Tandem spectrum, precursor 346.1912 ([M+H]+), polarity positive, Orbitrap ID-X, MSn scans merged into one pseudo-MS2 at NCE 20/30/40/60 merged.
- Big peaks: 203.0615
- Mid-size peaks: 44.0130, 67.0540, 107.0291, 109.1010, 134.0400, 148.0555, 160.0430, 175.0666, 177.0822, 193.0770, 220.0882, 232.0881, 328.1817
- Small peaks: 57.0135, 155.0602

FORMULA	C19H24FN3O2
NEUTRAL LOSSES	H2O (water) to 328.1817
GROUPS	amide, alcohol, benzene ring, pyrazole, aryl fluoride
SMILES	Cn1cc(-c2ccc(F)c(C(=O)NCC3(C)CCCCC3O)c2)cn1
NAME	2-fluoro-N-[(2-hydroxy-1-methylcyclohexyl)methyl]-5-(1-methyl-1H-pyrazol-4-yl)benzamide
